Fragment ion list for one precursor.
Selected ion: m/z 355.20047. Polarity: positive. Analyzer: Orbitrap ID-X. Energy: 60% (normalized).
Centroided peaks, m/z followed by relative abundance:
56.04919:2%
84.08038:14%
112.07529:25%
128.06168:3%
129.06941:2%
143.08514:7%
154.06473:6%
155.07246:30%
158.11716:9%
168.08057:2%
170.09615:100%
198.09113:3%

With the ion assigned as [M+H]+, the free molecule has mass 355.20047 - 1.0073 = 354.1932.
Against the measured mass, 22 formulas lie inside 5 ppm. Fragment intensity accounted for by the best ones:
C15H27N6O2P -0.3 ppm, 95%
C14H23FN8O2 +1.1 ppm, 95%
C21H26N2O3 -3.2 ppm, 100%
C17H22N8O +4.3 ppm, 95%
The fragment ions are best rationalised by C21H26N2O3 (delta -3.2 ppm, RDBE 10).
Subformula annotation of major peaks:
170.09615 C12H12N+, loss of C9H15NO3
158.11716 C8H16NO2+, loss of C13H11NO
155.07246 C11H9N+, loss of C10H18NO3
112.07529 C6H10NO+, loss of C15H17NO2
84.08038 C5H10N+, loss of C16H17NO3; tetrahydropyridinium (piperidine type)
Interpreted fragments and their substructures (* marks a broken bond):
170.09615 *Cc1cccn1-c1ccc(C)cc1
158.11716 *N1CCC(C(=O)OCC)CC1
155.07246 *c1cccn1-c1ccc(C)cc1
84.08038 *C1CCN(*)CC1
The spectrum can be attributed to ETHYL 1-{2-[1-(4-METHYLPHENYL)-1H-PYRROL-2-YL]ACETYL}PIPERIDINE-4-CARBOXYLATE, C21H26N2O3, CCOC(=O)C1CCN(C(=O)Cc2cccn2-c2ccc(C)cc2)CC1.
